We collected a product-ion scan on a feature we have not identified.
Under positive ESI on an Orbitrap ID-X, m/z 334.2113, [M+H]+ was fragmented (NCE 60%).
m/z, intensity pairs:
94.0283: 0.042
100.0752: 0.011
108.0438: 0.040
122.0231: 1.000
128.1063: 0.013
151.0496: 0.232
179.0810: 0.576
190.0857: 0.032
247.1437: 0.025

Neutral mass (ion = [M+H]+): 334.2113 - 1.0073 = 333.2040 Da.
At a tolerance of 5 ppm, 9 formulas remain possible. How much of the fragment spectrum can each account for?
C12H28N7O2P -0.6 ppm, 7%
C11H24FN9O2 +1.0 ppm, 7%
C13H28ClN7O -1.1 ppm, 45%
C18H27N3O3 -3.7 ppm, 100%
C18H27N3O3 is favoured by the fragmentation data (-3.7 ppm; RDBE 7).
Diagnostic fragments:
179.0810 C9H11N2O2+, loss of C9H17NO
151.0496 C7H7N2O2+, loss of C11H21NO
122.0231 C6H4NO2+, loss of C12H24N2O
108.0438 C6H6NO+, loss of C12H22N2O2
94.0283 C5H4NO+, loss of C13H24N2O2
Which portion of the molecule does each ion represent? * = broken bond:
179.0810 *CCCNC(=O)c1ccnc(O*)c1
151.0496 *CNC(=O)c1ccnc(O*)c1
122.0231 *Oc1cc(C(*)=O)ccn1
108.0438 *C(=O)c1ccnc(*)c1
Hence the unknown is C(CCN1CCOCC1)NC(=O)c1ccnc(OC2CCCC2)c1, corresponding to C18H27N3O3.
